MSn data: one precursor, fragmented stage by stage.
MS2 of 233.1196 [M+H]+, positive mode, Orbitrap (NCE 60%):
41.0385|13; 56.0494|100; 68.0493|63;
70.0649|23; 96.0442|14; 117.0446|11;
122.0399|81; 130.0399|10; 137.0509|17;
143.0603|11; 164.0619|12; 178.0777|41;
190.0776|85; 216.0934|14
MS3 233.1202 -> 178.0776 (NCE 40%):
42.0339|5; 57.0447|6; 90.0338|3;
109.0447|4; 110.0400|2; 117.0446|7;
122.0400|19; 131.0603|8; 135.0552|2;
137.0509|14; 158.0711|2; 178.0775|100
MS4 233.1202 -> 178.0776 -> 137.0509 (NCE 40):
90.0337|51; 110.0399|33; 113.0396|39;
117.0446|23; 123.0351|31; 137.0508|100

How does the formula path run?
C12H14FN4+ -(C3H5N)-> C9H9FN3+ -(C2H3N)-> C7H6FN2+
Formula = C12H13FN4
Smiles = NC1CCc2nnc(-c3ccccc3F)n2C1
